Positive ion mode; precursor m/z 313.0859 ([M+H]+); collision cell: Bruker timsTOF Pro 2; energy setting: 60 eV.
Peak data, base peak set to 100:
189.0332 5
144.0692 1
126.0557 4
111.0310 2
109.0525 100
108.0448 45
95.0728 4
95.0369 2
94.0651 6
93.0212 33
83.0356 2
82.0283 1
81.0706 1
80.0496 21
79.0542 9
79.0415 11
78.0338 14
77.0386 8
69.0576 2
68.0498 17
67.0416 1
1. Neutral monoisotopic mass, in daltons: 312.0780
2. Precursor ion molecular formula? C13H17N2O5S+
3. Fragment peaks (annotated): 109.0525 C6H7NO+; 108.0448 C6H6NO+; 93.0212 C5H3NO+
4. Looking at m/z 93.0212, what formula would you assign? C5H3NO+
5. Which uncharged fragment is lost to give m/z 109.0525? C7H10NO4S
6. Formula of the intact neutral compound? C13H16N2O5S
7. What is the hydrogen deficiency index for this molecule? 7
8. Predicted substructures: carboxylic acid; methoxy; sulfonamide; pyridine; pyrrolidine
9. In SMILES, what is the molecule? COc1cncc(S(=O)(=O)N2C3CCC2C(C(=O)O)C3)c1
